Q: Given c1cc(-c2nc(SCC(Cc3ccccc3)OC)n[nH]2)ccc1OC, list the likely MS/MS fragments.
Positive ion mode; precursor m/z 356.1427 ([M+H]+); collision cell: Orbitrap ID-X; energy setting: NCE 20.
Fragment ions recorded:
Mass | I(rel)
117.0697 | 191
149.0960 | 33
208.0539 | 168
220.0540 | 72
324.1166 | 999
356.1426 | 199
